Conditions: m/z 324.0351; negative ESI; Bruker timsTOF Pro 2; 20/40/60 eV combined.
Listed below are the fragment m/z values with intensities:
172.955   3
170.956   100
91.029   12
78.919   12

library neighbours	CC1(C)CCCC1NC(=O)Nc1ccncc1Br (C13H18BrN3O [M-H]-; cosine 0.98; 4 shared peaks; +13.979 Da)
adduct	[M-H]-
formula	C13H16BrN3O2
fragments	170.956 C5H4BrN2-, 91.029 C5H3N2-, 78.919 Br-
rdbe	7
smiles	CC1(C)OCC2CC21NC(=O)Nc1ccncc1Br
